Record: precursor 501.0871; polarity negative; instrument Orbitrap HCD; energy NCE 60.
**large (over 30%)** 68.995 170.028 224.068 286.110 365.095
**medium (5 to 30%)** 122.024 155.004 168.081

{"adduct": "[M+Cl]-", "formula": "C22H21F3N2O4S", "name": "Esaxerenone", "smiles": "Cc1c(C(=O)Nc2ccc(S(C)(=O)=O)cc2)cn(CCO)c1-c1ccccc1C(F)(F)F"}
